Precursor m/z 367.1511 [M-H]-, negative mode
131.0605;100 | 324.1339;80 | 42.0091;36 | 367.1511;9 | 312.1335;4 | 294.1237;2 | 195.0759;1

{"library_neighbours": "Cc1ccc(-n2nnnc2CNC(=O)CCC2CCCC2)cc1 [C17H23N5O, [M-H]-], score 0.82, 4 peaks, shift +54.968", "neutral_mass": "368.1597", "formula": "C18H20N6O3", "smiles": "COCCOc1cc(C(=O)NCc2nnnn2-c2ccc(C)cc2)ccn1", "instrument": "Orbitrap ID-X", "collision_energy": "20% (normalized)"}
